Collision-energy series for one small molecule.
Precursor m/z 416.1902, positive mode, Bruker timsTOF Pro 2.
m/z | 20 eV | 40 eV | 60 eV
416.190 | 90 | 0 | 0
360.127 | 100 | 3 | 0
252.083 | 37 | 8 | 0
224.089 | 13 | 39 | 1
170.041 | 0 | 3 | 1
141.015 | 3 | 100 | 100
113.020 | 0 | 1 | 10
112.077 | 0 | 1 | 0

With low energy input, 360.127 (C17H16F2N5O2+) is the prominent product ion; with high energy input, 141.015 (C7H3F2O+) is.
Adduct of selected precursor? [M+H]+. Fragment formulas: 360.127 C17H16F2N5O2+, 252.083 C13H12F2NO2+, 224.089 C12H12F2NO+, 141.015 C7H3F2O+, 113.020 C6H3F2+. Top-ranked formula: C21H23F2N5O2. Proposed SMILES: CC(C)(C)n1cc(C#N)c(NC(=O)C2CCN(C(=O)c3ccc(F)cc3F)CC2)n1.
